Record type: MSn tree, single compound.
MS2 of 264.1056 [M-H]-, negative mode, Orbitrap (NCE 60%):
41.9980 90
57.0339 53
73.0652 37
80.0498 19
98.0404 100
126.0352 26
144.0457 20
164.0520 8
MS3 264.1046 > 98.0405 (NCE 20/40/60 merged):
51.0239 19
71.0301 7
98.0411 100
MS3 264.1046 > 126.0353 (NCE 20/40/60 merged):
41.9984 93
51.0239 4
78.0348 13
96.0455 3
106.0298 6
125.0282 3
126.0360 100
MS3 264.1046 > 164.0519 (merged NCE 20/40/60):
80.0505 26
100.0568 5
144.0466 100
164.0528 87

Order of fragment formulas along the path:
C11H16F2NO4- -(C6H11FO4)-> C5H5FN-
Q: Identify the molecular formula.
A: C11H17F2NO4
Q: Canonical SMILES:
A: CC(C)(C)OC(=O)N1CC(F)(F)CC1(C)C(=O)O
